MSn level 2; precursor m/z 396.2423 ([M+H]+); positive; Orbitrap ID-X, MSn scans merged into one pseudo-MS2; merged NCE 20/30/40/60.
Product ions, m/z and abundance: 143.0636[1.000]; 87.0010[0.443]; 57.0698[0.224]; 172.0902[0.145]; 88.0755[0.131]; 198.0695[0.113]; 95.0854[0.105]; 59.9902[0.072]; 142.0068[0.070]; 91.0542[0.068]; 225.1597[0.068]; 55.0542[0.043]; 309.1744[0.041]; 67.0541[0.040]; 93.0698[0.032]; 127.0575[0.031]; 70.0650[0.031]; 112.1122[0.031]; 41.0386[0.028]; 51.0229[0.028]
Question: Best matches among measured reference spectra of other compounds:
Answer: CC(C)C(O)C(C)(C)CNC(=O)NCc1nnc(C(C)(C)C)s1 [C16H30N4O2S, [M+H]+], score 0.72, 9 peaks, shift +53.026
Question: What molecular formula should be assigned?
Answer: C19H33N5O2S
Question: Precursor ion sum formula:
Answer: C19H34N5O2S+
Question: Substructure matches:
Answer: tertiary amine; urea; morpholine
Question: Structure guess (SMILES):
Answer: CC(C)(C)c1nnc(CNC(=O)NCC2(N3CCOCC3)CCCCC2)s1
